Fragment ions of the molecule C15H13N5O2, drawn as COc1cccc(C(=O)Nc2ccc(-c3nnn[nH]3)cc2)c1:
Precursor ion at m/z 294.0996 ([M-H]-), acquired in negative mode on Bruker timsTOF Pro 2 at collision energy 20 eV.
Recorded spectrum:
dominant [30-100%]: m/z 238.0873	266.0938
intermediate [5-30%]: m/z 93.0353 [C6H5O-]	103.0434 [C7H5N-]	195.0821	223.0634	294.1007 [C15H12N5O2-]
minor [0-5%]: m/z 92.0273	146.0250	160.0411	222.0574
Collision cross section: 172.9
